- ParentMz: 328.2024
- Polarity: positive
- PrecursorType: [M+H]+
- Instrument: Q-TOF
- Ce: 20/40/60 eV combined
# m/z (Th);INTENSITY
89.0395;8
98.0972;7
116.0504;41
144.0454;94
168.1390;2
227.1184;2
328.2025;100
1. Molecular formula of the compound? C19H25N3O2
2. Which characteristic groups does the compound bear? amide; tertiary amine; pyridine; piperidine
3. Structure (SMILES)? O=C(NC1CCN(CC2CCOC2)CC1)c1cc2ccccn2c1
